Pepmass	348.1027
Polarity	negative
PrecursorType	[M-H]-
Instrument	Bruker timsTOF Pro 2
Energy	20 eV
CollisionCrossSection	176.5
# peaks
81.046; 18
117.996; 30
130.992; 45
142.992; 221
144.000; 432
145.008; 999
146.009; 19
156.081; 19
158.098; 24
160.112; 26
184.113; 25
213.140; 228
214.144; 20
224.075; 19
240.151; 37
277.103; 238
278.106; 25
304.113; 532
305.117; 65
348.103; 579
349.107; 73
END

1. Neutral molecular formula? C16H19N3O4S
2. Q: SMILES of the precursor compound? Cc1cc(C)c2c(c1)N(S(=O)(=O)c1cnn(CC(=O)O)c1)CCC2
